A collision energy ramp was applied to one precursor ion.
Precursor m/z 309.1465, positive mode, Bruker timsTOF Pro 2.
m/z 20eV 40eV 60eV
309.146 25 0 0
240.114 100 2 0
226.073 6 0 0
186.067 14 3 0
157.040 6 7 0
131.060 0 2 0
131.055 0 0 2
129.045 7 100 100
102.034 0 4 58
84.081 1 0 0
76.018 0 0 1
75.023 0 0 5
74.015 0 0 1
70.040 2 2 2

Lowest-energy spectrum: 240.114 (C14H14N3O+) on top. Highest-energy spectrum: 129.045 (C8H5N2+) on top.
What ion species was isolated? [M+H]+. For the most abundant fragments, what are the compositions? 240.114 C14H14N3O+, 186.067 C10H8N3O+, 129.045 C8H5N2+. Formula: C16H16N6O. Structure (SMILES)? O=C(c1cnc2ccccc2n1)N1CCC(n2cncn2)CC1.
